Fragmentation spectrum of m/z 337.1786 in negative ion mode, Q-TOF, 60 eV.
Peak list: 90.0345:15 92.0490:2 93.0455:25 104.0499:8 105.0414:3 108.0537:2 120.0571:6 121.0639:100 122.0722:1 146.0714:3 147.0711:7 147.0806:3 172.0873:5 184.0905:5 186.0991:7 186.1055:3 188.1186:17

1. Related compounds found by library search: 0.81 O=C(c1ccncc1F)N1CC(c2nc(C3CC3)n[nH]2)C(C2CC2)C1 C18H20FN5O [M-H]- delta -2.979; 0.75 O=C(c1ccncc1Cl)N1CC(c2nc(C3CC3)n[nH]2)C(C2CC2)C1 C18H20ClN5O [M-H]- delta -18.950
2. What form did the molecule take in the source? [M-H]-
3. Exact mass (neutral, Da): 338.1855
4. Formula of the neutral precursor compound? C18H22N6O
5. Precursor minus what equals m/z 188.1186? C7H7N3O
6. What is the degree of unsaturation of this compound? 11
7. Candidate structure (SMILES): Cc1cc(C(=O)N2CC(c3nc(C4CC4)n[nH]3)C(C3CC3)C2)cnn1
